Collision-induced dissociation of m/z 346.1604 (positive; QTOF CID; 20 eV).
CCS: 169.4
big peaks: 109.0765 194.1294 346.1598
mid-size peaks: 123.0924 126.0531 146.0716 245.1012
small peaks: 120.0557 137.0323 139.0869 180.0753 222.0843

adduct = [M+H]+
neutral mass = 345.1525
formula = C13H18F3N7O
fragments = 194.1294 C10H16N3O+, 146.0716 C8H8N3+, 120.0557 C6H6N3+, 109.0765 C6H9N2+
smiles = Cc1n[nH]c(C)c1C1COCCN1Cc1nnnn1CC(F)(F)F
name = 3-(3,5-dimethyl-1H-pyrazol-4-yl)-4-{[1-(2,2,2-trifluoroethyl)-1H-1,2,3,4-tetrazol-5-yl]methyl}morpholine
